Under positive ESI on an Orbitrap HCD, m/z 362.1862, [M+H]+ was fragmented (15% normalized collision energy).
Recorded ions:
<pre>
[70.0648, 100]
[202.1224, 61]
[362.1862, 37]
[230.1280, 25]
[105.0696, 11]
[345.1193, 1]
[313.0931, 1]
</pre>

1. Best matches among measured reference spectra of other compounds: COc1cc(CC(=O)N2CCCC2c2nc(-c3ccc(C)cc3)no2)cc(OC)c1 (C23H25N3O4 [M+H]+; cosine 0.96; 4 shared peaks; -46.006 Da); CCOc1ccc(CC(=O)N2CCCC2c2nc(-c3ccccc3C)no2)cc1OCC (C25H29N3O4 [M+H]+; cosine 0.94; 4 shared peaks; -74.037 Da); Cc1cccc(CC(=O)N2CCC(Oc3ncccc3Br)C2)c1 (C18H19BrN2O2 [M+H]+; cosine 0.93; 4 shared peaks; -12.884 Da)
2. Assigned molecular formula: C22H23N3O2
3. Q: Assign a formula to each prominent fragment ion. 230.1280 C13H16N3O+, 202.1224 C13H16NO+, 105.0696 C8H9+, 70.0648 C4H8N+
4. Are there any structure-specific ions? 70.0648 = pyrrolinium (proline/pyrrolidine immonium)
5. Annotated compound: 1-{2-[3-(3-METHYLPHENYL)-1,2,4-OXADIAZOL-5-YL]PYRROLIDIN-1-YL}-2-PHENYLPROPAN-1-ONE
6. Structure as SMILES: Cc1cccc(-c2noc(C3CCCN3C(=O)C(C)c3ccccc3)n2)c1
